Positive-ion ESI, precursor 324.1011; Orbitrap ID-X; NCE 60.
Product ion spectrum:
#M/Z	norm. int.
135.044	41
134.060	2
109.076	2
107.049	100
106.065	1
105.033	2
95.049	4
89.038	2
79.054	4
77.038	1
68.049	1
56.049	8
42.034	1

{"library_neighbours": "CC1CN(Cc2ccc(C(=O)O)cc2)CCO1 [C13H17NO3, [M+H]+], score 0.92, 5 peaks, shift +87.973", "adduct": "[M+H]+", "formula": "C14H17N3O4S", "precursor_ion": "C14H18N3O4S+", "smiles": "CCn1cc(S(=O)(=O)NCc2ccc(C(=O)O)cc2)nc1C"}
